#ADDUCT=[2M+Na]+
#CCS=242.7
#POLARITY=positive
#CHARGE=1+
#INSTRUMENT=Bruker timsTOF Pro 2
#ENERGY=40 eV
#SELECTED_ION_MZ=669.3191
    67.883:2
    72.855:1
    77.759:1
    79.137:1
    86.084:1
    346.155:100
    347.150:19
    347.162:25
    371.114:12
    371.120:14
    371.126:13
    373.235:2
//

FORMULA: C19H21N3O2
SMILES: c1(C2CCCN2C(=O)c2cc3ccccc3o2)c(C)nn(C)c1C
